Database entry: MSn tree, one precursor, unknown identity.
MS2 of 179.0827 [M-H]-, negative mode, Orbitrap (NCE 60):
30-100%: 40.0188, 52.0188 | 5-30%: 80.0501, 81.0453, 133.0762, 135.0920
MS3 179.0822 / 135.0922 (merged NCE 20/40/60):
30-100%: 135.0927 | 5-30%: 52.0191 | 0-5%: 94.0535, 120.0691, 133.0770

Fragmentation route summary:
C9H11N2O2-, minus CO2 gives C8H11N2-
Question: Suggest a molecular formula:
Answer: C9H12N2O2
Question: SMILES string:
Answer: O=C(O)c1n[nH]c2c1CCCCC2
